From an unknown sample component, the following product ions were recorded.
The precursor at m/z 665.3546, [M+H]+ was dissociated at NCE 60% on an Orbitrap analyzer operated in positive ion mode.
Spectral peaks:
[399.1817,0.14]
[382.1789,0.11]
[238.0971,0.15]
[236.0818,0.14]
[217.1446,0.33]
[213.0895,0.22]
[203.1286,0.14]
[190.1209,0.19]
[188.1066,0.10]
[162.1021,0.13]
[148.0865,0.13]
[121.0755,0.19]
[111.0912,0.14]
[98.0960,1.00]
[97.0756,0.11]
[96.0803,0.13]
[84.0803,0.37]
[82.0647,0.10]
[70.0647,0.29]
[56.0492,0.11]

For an [M+H]+ ion, the uncharged species has mass 665.3546 - 1.0073 = 664.3473 Da.
Taking C37H44N8O4 from the 290 candidates at 5 ppm (-1.8 ppm error, RDBE 20).
Going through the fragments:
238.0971 C14H12N3O+, loss of C23H33N5O3
217.1446 C12H17N4+, loss of C25H28N4O4
190.1209 C10H14N4+, loss of C27H31N4O4
121.0755 C7H9N2+, loss of C30H36N6O4
98.0960 C6H12N+, loss of C31H33N7O4
84.0803 C5H10N+, loss of C32H35N7O4
70.0647 C4H8N+, loss of C33H37N7O4
For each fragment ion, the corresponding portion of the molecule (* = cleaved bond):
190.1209 *Nc1ccc(N2CCN(*)CC2C)cn1
Which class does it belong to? Diazinanes / Piperazines
The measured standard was Fenebrutinib (C37H44N8O4), SMILES CC1CN(C2COC2)CCN1c1ccc(Nc2cc(-c3ccnc(N4CCn5c(cc6c5CC(C)(C)C6)C4=O)c3CO)cn(C)c2=O)nc1.
